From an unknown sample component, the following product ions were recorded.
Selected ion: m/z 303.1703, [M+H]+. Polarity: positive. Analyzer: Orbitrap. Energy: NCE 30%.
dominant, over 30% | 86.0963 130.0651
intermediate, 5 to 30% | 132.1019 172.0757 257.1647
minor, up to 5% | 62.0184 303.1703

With [M+H]+ as the ion type, we get M = 303.1703 - 1.0073 = 302.1630.
Formula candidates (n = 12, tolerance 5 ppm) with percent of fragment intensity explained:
C17H22N2O3 -0.1 ppm, 99%
C8H24FN6O3P -0.4 ppm, 99%
C9H24ClFN6O2 -1.0 ppm, 43%
Coverage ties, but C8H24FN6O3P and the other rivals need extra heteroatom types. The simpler C17H22N2O3 is right (-0.1 ppm; RDBE 8).
Which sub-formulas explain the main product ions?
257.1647 C16H21N2O+, loss of formic acid (or H2O + CO) (CH2O2)
172.0757 C11H10NO+, loss of C6H13NO2
132.1019 C6H14NO2+, loss of C11H9NO
130.0651 C9H8N+, loss of C8H15NO3
86.0963 C5H12N+, loss of C12H11NO3; leucine/isoleucine immonium
Bond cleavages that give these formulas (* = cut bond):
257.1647 *C(CC(C)C)NC(=O)CCn1ccc2ccccc21
172.0757 *C(=O)CCn1ccc2ccccc21
132.1019 *NC(CC(C)C)C(=O)O
130.0651 *Cn1ccc2ccccc21
The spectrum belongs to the C17H22N2O3 compound CC(C)CC(NC(=O)CCn1ccc2ccccc21)C(=O)O.
Compound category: Carboxylic acids and derivatives / Amino acids, peptides, and analogues
